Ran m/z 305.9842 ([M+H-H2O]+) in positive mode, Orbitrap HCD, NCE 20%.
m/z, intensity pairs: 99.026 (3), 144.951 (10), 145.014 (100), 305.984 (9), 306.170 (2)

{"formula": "C11H14ClNO2S3", "smiles": "OC1(CNC(=O)c2ccc(Cl)s2)CSCCSC1"}
